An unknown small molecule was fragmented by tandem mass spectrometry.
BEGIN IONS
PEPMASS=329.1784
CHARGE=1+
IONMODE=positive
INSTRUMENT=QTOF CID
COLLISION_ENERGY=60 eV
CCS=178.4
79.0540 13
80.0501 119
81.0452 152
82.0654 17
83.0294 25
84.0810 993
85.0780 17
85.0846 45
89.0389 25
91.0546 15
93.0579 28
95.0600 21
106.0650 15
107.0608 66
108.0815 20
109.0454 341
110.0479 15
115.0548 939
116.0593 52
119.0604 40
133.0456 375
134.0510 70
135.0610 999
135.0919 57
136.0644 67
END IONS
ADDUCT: [M+H]+
FORMULA: C18H21FN4O
SMILES: O=C(NC1CCc2c(F)cccc21)N1CCCCC1c1cn[nH]c1
